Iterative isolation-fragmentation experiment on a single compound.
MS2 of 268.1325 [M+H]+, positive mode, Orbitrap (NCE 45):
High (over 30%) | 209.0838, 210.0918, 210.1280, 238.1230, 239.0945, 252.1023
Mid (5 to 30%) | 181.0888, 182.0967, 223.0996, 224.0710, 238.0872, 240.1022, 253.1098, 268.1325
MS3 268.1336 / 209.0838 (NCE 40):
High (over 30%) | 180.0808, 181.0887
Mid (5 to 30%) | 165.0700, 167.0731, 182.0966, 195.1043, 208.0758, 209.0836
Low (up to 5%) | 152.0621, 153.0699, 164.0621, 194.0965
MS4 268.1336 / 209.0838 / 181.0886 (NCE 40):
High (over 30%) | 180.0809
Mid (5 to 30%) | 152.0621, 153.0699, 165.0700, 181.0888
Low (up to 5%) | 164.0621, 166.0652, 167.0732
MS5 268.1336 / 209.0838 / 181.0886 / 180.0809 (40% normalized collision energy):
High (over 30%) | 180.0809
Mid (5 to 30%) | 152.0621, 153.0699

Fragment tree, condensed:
C17H18NO2+, minus C3H7O gives C14H11NO+, minus CO gives C13H11N+, minus H gives C13H10N+
Chemical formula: C17H17NO2. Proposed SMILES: CCc1cccc2c1N(C)Cc1cc3c(cc1-2)OCO3. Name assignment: HLY78.
